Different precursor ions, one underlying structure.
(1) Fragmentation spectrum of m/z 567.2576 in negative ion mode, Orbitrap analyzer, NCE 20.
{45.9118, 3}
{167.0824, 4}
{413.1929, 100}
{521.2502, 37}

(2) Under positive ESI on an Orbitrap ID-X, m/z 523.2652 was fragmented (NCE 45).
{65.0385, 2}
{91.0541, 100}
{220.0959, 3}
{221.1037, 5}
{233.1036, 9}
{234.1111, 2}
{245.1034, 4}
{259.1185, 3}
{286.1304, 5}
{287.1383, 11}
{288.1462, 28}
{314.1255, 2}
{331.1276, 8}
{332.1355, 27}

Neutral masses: 522.2594 from 567.2576 as [M+HCOO]-, 522.2579 from 523.2652 as [M+H]+.
Top-ranked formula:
C27H34N6O5
Determine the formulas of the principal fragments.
from the [M+HCOO]- precursor, 521.2502 C27H33N6O5-; 413.1929 C20H25N6O4-; 167.0824 C8H11N2O2-
Proposed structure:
COc1cc2nc(N3CCN(C(=O)OCc4ccccc4)C(C(=O)NC(C)(C)C)C3)nc(N)c2cc1OC
